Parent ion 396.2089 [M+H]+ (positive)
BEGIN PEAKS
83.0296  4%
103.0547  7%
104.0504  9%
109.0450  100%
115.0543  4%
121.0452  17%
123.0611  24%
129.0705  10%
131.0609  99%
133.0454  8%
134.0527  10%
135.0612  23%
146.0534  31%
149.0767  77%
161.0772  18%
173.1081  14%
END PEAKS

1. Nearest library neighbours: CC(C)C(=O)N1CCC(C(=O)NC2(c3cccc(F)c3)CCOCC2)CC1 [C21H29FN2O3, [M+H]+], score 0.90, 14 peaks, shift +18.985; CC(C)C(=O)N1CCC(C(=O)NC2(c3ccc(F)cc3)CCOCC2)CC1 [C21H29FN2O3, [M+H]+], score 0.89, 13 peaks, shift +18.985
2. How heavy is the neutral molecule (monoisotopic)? 395.2009
3. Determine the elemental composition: C23H26FN3O2
4. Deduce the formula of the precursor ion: C23H27FN3O2+
5. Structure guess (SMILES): CC(C)n1c(CNC(=O)C2(c3cccc(F)c3)CCOCC2)nc2ccccc21
6. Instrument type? Bruker timsTOF Pro 2
7. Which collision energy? 60 eV
8. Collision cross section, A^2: 195.3
